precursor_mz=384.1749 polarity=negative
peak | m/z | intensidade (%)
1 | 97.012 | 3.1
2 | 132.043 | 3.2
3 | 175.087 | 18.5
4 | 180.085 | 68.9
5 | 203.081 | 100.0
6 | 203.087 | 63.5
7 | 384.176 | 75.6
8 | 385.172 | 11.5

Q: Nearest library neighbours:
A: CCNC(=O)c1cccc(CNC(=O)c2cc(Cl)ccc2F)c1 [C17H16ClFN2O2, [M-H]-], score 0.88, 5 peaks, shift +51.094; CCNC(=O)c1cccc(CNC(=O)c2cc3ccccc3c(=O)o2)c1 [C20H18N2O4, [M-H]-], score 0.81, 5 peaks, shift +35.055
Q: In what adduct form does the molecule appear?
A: [M-H]-
Q: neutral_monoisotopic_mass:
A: 385.1824
Q: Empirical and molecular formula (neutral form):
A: C21H27N3O2S
Q: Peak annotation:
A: 203.081 C11H11N2O2-, 180.085 C10H14NS-, 175.087 C10H11N2O-, 132.043 C8H6NO-, 97.012 C5H5S-
Q: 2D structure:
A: CCNC(=O)c1cccc(CNC(=O)c2ccc(CN3CCCCC3)s2)c1
Q: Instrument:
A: Bruker timsTOF Pro 2
Q: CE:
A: 20/40/60 eV combined
Q: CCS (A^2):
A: 204.7
